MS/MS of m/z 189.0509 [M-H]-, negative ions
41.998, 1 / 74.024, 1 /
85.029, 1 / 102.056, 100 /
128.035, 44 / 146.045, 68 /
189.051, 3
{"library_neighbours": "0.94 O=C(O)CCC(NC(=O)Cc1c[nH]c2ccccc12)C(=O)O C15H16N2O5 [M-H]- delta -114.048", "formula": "C6H10N2O5", "fragments": "146.045 C5H8NO4-, 128.035 C5H6NO3-, 102.056 C4H8NO2-", "class": "Amino acids, peptides, and analogues", "name": "Carglumic acid", "smiles": "NC(=O)NC(CCC(=O)O)C(=O)O", "reported_from": "Homo sapiens, Caenorhabditis elegans", "instrument": "Orbitrap ID-X, MSn scans merged into one pseudo-MS2", "collision_energy": "NCE 15/20/40/60 merged"}
